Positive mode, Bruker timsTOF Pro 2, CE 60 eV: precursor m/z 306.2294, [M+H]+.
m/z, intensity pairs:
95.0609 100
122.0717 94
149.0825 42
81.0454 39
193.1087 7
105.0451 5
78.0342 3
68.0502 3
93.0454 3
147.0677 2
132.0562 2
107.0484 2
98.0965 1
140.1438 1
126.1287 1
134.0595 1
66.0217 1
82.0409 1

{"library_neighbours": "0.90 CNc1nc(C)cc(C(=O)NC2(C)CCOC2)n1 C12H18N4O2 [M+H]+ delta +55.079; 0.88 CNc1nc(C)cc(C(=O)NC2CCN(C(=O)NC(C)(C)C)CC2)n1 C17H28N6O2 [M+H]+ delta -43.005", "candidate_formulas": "C16H27N5O (+1.8 ppm), C13H28FN5O2 (-1.9 ppm), C16H35NS2 (+3.4 ppm), C14H32N3O2P (-3.6 ppm), C13H31N5OS (-9.2 ppm); 7 CHNOPSFCl formulas within 10 ppm", "formula": "C16H27N5O", "fragments": "193.1087 C9H13N4O+; 149.0825 C7H9N4+; 122.0717 C6H8N3+; 105.0451 C6H5N2+; 95.0609 C5H7N2+; 81.0454 C4H5N2+; 78.0342 C5H4N+; 68.0502 C4H6N+", "groups": "amide; tertiary amine; piperidine; pyrimidine", "smiles": "CCC1CCCCN1CCNC(=O)c1cc(C)nc(NC)n1"}
